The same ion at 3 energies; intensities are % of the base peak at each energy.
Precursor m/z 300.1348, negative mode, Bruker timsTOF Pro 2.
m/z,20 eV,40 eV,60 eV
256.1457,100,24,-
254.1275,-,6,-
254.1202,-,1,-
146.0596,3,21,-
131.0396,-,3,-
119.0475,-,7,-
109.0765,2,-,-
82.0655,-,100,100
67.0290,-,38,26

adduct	[M-H]-
formula	C16H19N3O3
smiles	O=C(Nc1cccc(C(C)C(=O)O)c1)c1ccnn1CCC
